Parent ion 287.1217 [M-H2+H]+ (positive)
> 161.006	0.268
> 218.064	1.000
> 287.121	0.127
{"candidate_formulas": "C8H22ClFN6S (+0.5 ppm), C16H20N2OS (+1.5 ppm), C7H21ClN6O4 (-4.2 ppm), C13H18F2N2O3 (+5.3 ppm), C11H20F4N2S (+6.0 ppm); 29 CHNOPSFCl formulas within 10 ppm", "formula": "C16H20N2OS", "groups": "amide; tertiary amine; benzene ring; pyrrolidine; thiophene", "smiles": "CC(CNC(=O)c1cc2ccccc2s1)N1CCCC1", "instrument": "Bruker timsTOF Pro 2", "collision_energy": "20 eV", "ccs": "166.0"}
